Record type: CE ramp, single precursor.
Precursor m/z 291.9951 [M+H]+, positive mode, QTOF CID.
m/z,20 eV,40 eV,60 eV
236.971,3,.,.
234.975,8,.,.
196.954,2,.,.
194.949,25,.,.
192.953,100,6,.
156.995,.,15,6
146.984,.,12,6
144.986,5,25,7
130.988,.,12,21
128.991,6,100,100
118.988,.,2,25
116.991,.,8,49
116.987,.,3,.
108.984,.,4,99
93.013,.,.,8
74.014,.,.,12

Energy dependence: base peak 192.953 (C6H3ClFO2S+) at low CE -> 128.991 (C6H3ClF+) at high CE.
Can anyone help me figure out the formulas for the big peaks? 192.953 C6H3ClFO2S+; 128.991 C6H3ClF+; 108.984 C6H2Cl+
Best-fit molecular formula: C9H7ClFN3O3S
Common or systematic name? 2-chloro-4-fluoro-N-(4-methyl-1,2,5-oxadiazol-3-yl)benzene-1-sulfonamide
Assigned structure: Cc1nonc1NS(=O)(=O)c1ccc(F)cc1Cl
